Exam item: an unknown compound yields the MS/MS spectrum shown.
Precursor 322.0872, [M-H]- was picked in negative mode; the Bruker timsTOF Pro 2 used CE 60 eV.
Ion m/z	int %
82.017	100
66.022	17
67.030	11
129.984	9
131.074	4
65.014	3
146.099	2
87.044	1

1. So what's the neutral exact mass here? 323.0940
2. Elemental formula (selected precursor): C14H16N3O4S-
3. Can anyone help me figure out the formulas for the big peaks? 131.074 C9H9N-; 129.984 C3H2N2O2S-; 67.030 C3H3N2-
4. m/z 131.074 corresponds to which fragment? C9H9N-
5. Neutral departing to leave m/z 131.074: C5H7N2O4S
6. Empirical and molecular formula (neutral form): C14H17N3O4S
7. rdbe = 8
8. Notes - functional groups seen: carboxylic acid; aniline nitrogen; sulfonamide; benzene ring; imidazole
9. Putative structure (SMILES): CCC(Cc1ccc(NS(=O)(=O)c2c[nH]cn2)cc1)C(=O)O
